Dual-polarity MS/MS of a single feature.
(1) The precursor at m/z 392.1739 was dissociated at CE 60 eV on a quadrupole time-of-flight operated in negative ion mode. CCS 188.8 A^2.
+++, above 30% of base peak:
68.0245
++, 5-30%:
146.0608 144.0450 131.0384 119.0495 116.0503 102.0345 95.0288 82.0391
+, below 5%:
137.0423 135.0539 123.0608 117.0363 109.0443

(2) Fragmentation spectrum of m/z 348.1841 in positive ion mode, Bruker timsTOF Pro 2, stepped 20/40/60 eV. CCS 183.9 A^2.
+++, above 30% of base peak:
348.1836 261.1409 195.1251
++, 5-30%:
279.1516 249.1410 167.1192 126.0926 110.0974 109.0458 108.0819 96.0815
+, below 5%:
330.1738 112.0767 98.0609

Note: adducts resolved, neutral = 347.1757 from 392.1739 as [M+HCOO]-, 347.1768 from 348.1841 as [M+H]+.
State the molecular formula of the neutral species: C17H22FN5O2
Main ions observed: from the [M+HCOO]- precursor, 146.0608 C9H8NO-, 144.0450 C9H6NO-, 119.0495 C8H7O-, 95.0288 C6H4F-, 68.0245 C2H2N3-
Any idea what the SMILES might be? O=C(CN1CCCC(O)(Cn2ccnn2)C1)NCc1ccccc1F
